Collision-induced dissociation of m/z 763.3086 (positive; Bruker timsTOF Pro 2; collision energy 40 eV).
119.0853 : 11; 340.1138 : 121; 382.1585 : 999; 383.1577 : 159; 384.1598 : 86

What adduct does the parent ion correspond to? [2M+H]+
Empirical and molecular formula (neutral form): C21H23N3O2S
Give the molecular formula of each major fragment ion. 382.1585 C21H24N3O2S+
Connectivity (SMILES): CC(C)n1cnc(S(=O)(=O)N2Cc3ccccc3C(c3ccccc3)C2)c1
What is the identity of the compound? 4-phenyl-2-{[1-(propan-2-yl)-1H-imidazol-4-yl]sulfonyl}-1,2,3,4-tetrahydroisoquinoline
